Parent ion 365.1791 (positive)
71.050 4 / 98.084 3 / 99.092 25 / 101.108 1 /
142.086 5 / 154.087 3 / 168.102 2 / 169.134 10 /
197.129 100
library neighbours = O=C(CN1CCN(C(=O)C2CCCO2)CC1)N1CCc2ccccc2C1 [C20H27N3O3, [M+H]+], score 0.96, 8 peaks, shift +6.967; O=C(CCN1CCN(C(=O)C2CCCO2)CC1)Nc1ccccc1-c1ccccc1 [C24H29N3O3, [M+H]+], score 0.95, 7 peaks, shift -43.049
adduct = [M+H]+
neutral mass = 364.1711
candidate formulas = C19H26FN2O2P (+0.6 ppm), C18H22F2N4O2 (+2.0 ppm), C18H30F2OS2 (+3.3 ppm), C18H31ClFO2P (-4.4 ppm), C17H26F2O6 (+5.7 ppm); 65 CHNOPSFCl formulas within 10 ppm
formula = C18H22F2N4O2
precursor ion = C18H23F2N4O2+
smiles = O=C(C1CCCO1)N1CCN(Cc2nc3ccccc3n2C(F)F)CC1
name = 1-(difluoromethyl)-2-{[4-(oxolane-2-carbonyl)piperazin-1-yl]methyl}-1H-1,3-benzodiazole
instrument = Bruker timsTOF Pro 2
collision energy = 40 eV
ccs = 182.3
